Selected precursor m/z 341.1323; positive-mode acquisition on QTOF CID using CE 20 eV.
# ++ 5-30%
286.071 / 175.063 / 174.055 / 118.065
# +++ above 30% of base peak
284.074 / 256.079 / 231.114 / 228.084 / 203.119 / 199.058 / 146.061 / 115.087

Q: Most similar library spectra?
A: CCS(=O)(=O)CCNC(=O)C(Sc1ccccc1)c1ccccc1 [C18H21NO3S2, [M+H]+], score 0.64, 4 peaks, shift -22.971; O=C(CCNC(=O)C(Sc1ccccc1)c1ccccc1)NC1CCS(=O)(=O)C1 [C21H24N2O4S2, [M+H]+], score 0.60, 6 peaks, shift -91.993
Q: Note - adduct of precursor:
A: [M+H]+
Q: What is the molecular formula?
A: C19H20N2O2S
Q: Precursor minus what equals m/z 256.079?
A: C4H7NO
Q: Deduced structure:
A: O=C(CNC(=O)C(Sc1ccccc1)c1ccccc1)NC1CC1
